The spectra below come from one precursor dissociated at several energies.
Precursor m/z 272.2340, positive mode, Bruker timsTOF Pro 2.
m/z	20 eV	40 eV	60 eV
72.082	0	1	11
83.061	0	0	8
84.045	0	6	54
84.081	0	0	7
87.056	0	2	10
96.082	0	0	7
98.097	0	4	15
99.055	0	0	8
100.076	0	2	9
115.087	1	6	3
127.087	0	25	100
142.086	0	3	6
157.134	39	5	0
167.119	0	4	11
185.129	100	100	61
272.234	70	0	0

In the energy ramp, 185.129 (C9H17N2O2+) starts as the base peak and 127.087 (C6H11N2O+) ends as it.
- Which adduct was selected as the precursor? [M+H]+
- Determine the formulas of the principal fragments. 185.129 C9H17N2O2+, 167.119 C9H15N2O+, 157.134 C8H17N2O+, 127.087 C6H11N2O+, 98.097 C6H12N+, 87.056 C3H7N2O+, 84.045 C4H6NO+, 72.082 C4H10N+
- Formula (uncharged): C14H29N3O2
- Deduced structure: C(=O)(NCCN(CC)C(C)C)N1CC(C)OC(C)C1
